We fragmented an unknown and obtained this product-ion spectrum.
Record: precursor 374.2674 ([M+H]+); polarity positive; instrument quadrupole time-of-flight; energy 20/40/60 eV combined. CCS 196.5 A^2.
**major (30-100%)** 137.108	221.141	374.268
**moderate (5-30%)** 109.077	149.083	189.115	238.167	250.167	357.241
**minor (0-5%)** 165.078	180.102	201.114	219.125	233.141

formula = C19H31N7O
groups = methoxy; primary amine; aniline nitrogen; pyrrolidine; pyrazole; pyrimidine
smiles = CCn1nc(C)c(CN(C)c2cc(N3CC(OC)CC3CN)ncn2)c1C
